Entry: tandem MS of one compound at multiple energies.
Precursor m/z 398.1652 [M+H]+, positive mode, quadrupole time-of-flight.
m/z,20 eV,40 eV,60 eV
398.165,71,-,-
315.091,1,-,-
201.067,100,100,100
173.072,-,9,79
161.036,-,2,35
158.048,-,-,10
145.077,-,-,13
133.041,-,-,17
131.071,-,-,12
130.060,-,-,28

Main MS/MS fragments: 201.067 C11H9N2O2+; 173.072 C10H9N2O+; 161.036 C8H5N2O2+; 145.077 C9H9N2+; 133.041 C7H5N2O+
Chemical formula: C20H23N5O2S
In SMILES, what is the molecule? Cc1csc(NC2CCN(C(=O)c3ccc4c(c3)[nH]c(=O)n4C3CC3)CC2)n1
